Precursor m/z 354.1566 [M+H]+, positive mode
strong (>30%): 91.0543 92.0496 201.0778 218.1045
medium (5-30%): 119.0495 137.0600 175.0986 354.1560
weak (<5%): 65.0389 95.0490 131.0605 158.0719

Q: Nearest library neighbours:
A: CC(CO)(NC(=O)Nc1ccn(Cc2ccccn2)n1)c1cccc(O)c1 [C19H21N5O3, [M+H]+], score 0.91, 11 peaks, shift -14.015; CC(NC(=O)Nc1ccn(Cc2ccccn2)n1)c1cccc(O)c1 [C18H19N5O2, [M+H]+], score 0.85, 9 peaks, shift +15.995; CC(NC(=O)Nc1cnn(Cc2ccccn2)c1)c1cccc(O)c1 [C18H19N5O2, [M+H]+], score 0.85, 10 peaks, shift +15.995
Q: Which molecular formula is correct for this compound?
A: C18H19N5O3
Q: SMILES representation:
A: O=C(Nc1ccn(Cc2ccccn2)n1)NC(CO)c1cccc(O)c1
Q: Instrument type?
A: Bruker timsTOF Pro 2
Q: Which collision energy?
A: 20/40/60 eV combined
Q: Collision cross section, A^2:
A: 186.3
